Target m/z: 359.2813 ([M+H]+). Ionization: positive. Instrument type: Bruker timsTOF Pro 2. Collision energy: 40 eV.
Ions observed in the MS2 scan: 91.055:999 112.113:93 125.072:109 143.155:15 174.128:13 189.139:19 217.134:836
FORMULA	C21H34N4O
NAME	3-[(1-benzylpyrrolidin-2-yl)methyl]-1-(1,2-dimethylpiperidin-4-yl)-1-methylurea
SMILES	CC1CC(N(C)C(=O)NCC2CCCN2Cc2ccccc2)CCN1C
